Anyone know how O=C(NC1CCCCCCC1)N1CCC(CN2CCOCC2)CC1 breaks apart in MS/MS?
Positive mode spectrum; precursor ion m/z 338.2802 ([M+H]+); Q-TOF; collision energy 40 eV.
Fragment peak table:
above 30% of base peak at m/z 98.0967 [C6H12N+].
5-30% at m/z 100.0761 [C5H10NO+] / 211.1449 [C11H19N2O2+].
below 5% at m/z 141.1029 [C7H13N2O+].
CCS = 184.3
